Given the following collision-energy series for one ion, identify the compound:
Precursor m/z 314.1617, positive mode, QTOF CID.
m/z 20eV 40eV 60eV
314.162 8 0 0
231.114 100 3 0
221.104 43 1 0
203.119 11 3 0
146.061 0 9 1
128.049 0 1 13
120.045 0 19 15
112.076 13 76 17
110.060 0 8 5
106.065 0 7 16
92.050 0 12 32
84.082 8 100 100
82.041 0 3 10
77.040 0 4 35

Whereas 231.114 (C13H15N2O2+) is the most intense fragment under gentle conditions, 84.082 (C5H10N+) prevails under harsh ones.
Name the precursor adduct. [M+H]+. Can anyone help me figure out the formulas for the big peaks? 231.114 C13H15N2O2+; 221.104 C10H13N4O2+; 203.119 C12H15N2O+; 128.049 C9H6N+; 120.045 C7H6NO+; 112.076 C6H10NO+; 106.065 C7H8N+; 92.050 C6H6N+. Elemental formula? C16H19N5O2. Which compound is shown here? N3-phenyl-N1-(1H-pyrazol-4-yl)piperidine-1,3-dicarboxamide. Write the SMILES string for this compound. O=C(Nc1ccccc1)C1CCCN(C(=O)Nc2cn[nH]c2)C1.
